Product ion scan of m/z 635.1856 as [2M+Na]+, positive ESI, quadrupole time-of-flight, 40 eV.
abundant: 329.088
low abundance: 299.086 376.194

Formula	C16H13F3N2O
Precursor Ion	C32H26F6N4NaO2+
